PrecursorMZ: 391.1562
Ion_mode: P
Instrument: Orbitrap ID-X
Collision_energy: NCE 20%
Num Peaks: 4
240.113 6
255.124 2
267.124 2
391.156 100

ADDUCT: [M+H]+
FORMULA: C22H19FN4O2
SMILES: Cc1ccc(-n2nc3c(=O)n(CC(=O)c4ccc(F)cc4)nc(C)c3c2C)cc1
